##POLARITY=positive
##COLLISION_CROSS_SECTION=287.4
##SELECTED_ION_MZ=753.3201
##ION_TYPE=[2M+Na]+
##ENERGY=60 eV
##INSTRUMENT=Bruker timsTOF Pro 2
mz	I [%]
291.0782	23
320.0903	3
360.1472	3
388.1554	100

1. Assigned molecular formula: C20H20FN5O
2. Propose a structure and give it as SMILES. n1(-c2ccc(F)cc2C)cc(C(=O)N(c2ccccn2)C2CCCC2)nn1
